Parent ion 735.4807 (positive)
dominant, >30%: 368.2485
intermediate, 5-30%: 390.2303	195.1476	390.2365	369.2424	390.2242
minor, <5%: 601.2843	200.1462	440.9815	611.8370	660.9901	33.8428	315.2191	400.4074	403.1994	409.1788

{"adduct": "[2M+H]+", "formula": "C21H29N5O", "fragments": "195.1476 C11H19N2O+", "smiles": "Cc1c(CC(=O)N2CCCC3(CCN(C)CC3)C2)nnn1-c1ccccc1", "instrument": "Bruker timsTOF Pro 2", "collision_energy": "stepped 20/40/60 eV", "ccs": "265.1"}
